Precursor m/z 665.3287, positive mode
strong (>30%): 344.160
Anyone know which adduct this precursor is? [2M+Na]+. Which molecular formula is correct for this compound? C17H19N7. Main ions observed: 344.160 C17H19N7Na+. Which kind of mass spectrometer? Bruker timsTOF Pro 2. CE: 40 eV. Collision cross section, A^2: 285.0.
